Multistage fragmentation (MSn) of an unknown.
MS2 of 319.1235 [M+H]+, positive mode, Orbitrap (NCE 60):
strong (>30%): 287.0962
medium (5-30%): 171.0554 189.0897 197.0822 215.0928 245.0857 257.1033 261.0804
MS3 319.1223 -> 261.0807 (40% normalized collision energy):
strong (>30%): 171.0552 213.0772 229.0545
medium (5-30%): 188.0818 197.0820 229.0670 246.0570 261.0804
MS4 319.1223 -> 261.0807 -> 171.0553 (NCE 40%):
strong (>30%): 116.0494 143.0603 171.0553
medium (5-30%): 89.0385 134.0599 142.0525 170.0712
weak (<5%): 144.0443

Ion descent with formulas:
C15H19N4O2S+ -(C3H6O)-> C12H13N4OS+
Assigned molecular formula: C15H18N4O2S
Molecular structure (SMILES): COc1ccc(NC(C)=O)cc1Nc1nc(SC)ncc1C
What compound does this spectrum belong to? N-(4-methoxy-3-{[5-methyl-2-(methylsulfanyl)pyrimidin-4-yl]amino}phenyl)acetamide
